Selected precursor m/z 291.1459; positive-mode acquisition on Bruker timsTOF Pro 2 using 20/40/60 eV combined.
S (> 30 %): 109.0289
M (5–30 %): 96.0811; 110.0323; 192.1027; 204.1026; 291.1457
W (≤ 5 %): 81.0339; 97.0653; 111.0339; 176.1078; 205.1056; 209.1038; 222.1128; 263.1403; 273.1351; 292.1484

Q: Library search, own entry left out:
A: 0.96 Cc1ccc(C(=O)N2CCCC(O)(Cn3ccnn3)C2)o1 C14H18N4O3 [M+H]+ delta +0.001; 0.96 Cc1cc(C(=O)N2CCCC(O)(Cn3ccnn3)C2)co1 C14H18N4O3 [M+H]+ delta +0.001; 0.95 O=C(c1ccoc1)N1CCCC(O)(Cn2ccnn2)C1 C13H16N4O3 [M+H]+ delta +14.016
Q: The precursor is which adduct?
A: [M+H]+
Q: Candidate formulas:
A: C14H18N4O3 (+2.5 ppm), C12H23N2O4P (-3.2 ppm), C13H23ClN2O3 (-3.8 ppm), C14H26O2S2 (+4.1 ppm), C8H20F2N4O5 (-5.4 ppm); 19 CHNOPSFCl formulas within 10 ppm
Q: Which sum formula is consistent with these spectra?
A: C14H18N4O3
Q: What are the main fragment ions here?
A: 204.1026 C12H14NO2+, 192.1027 C11H14NO2+, 109.0289 C6H5O2+
Q: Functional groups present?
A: amide, alcohol, piperidine, furan
Q: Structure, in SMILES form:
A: Cc1ccoc1C(=O)N1CCCC(O)(Cn2ccnn2)C1
